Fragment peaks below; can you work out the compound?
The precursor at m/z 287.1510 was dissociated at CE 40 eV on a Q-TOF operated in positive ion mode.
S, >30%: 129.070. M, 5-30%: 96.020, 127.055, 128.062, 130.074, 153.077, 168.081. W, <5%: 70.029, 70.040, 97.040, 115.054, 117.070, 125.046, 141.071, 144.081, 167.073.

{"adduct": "[M+H]+", "formula": "C15H18N4O2", "smiles": "CCn1nncc1C(=O)NCC1(O)Cc2ccccc2C1"}
